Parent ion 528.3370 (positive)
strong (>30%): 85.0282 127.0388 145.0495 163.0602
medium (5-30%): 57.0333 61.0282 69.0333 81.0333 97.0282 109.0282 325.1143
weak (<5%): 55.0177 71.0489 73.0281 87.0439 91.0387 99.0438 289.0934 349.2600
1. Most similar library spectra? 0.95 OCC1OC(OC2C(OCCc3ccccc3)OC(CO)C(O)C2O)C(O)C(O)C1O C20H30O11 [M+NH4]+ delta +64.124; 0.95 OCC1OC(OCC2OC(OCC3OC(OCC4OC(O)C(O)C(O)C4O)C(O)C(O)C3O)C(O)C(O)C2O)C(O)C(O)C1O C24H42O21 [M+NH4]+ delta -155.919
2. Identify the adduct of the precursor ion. [M+NH4]+
3. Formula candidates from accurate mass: C30H48Cl2O2 (+0.1 ppm), C24H46O11 (-1.6 ppm), C27H49Cl2FO3 (-2.2 ppm), C16H38F4N10O4 (+3.6 ppm), C21H47ClN8S2 (-4.3 ppm); 67 CHNOPSFCl formulas within 5 ppm
4. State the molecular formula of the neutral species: C24H46O11
5. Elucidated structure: CCCCCCCCCCCCOC1OC(CO)C(OC2OC(CO)C(O)C(O)C2O)C(O)C1O
6. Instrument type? Orbitrap ID-X
7. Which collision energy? stepped or merged NCE 15/20/60
